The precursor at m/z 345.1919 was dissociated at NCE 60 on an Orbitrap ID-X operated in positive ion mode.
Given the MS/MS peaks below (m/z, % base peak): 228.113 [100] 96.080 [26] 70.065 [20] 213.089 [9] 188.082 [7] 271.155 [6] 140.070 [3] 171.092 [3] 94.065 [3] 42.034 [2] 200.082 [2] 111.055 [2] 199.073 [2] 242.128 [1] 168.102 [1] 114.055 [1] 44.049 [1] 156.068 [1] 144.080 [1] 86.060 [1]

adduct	[M+H]+
neutral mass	344.1848
precursor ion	C18H25N4O3+
fragments	228.113 C13H14N3O+, 213.089 C12H11N3O+, 188.082 C10H10N3O+, 96.080 C6H10N+, 70.065 C4H8N+
formula	C18H24N4O3
rdbe	9
groups	ester, tertiary amine, benzene ring, piperidine
smiles	CCOC(=O)CN1CCC(c2nn(C)c(=O)n2-c2ccccc2)CC1
